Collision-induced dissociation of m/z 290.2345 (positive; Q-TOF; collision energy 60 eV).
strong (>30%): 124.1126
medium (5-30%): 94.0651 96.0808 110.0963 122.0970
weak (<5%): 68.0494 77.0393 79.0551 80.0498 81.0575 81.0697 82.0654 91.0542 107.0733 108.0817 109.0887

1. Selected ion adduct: [M+H]+
2. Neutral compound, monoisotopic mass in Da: 289.2266
3. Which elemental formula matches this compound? C16H27N5
4. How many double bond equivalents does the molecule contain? 6
5. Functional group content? tertiary amine; piperidine; pyrrolidine
6. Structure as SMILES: Cc1nnc(CN2CCC3(CCCN(C)C3)C2)n1C1CC1
